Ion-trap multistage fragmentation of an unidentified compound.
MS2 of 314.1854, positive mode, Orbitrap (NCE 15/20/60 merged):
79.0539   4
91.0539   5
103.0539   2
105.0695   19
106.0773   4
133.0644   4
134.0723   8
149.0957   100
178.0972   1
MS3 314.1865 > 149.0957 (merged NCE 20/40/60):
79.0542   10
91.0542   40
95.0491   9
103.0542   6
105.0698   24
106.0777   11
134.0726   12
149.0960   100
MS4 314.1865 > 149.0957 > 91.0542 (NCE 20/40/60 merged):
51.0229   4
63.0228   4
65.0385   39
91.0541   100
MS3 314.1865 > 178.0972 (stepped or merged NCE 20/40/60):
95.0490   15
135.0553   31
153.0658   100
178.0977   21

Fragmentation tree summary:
C18H24N3O2+ -(C8H11N3O)-> C10H13O+ -(C3H6O)-> C7H7+
C18H24N3O2+ -(C9H12O)-> C9H12N3O+
Name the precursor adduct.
[M+H]+
Candidate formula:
C18H23N3O2
Which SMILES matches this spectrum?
COc1c(C)cc(CN(C)C(=O)c2n[nH]c3c2CCC3)cc1C
